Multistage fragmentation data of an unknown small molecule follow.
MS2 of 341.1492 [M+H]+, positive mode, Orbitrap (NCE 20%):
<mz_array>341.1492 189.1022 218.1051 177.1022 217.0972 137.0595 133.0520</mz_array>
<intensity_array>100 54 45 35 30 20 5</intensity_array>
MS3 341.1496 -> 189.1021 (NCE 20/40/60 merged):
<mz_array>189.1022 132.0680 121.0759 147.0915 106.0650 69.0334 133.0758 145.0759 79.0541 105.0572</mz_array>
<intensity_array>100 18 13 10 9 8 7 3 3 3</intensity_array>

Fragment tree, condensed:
C19H21N2O4+ -(C8H8O3)-> C11H13N2O+
1. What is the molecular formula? C19H20N2O4
2. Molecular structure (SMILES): COc1ccc(OCC(=O)Nc2ccc(N3CCCC3=O)cc2)cc1
